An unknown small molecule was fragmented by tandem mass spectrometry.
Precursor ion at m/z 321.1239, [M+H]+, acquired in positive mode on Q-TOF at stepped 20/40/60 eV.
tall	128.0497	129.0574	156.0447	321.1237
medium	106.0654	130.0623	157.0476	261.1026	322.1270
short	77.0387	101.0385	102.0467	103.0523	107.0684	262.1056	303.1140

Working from [M+H]+: M = 321.1239 - 1.0073 = 320.1166 Da.
At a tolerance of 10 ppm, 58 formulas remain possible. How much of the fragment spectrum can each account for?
C19H16N2O3 +1.7 ppm, 87%
C16H17FN2O4 -1.9 ppm, 87%
C12H13FN8O2 +6.5 ppm, 86%
Coverage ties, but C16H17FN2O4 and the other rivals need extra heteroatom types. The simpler C19H16N2O3 is right (+1.7 ppm; RDBE 13).
Fragment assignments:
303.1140 C19H15N2O2+, loss of water (H2O)
261.1026 C17H13N2O+, loss of acetic acid (C2H4O2)
156.0447 C10H6NO+, loss of C9H11NO2
129.0574 C9H7N+, loss of C10H10NO3
128.0497 C9H6N+, loss of C10H11NO3
106.0654 C7H8N+, loss of C12H9NO3
102.0467 C8H6+, loss of C11H11N2O3
The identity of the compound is c1c(C(=O)Nc2ccc(CCC(=O)O)cc2)ccc2ncccc12, formula C19H16N2O3.
